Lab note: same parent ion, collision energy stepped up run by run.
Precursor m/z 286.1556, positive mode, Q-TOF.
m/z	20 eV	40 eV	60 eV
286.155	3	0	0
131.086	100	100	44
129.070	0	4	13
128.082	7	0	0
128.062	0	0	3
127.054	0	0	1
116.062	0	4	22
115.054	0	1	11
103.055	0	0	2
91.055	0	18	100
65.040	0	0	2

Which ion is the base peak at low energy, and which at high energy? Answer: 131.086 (C10H11+) and 91.055 (C7H7+), respectively.
1. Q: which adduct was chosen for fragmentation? [M+H]+
2. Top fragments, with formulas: 131.086 C10H11+; 129.070 C10H9+; 116.062 C9H8+; 115.054 C9H7+; 91.055 C7H7+
3. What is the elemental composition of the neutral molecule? C16H19N3O2
4. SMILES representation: C1CCC(C(=O)NC(C)c2nc(C)no2)c2ccccc21
5. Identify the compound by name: N-[1-(3-methyl-1,2,4-oxadiazol-5-yl)ethyl]-1,2,3,4-tetrahydronaphthalene-1-carboxamide
